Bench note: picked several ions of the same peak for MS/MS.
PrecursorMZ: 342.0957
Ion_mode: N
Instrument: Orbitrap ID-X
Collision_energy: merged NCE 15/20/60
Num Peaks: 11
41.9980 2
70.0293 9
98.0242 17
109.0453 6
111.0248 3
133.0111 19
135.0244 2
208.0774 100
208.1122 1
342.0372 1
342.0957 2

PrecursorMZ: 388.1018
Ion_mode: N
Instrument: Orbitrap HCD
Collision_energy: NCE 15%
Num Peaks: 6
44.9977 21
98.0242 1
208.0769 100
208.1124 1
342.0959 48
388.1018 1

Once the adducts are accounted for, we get 343.1030 from 342.0957 as [M-H]-; 343.1036 from 388.1018 as [M+HCOO]-.
Neutral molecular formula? C19H18FNO2S
What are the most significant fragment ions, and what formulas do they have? from the [M+HCOO]- precursor, 342.0959 C19H17FNO2S-
Best-matching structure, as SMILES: CC(O)(CNC(=O)Cc1ccc(F)cc1)c1cc2ccccc2s1
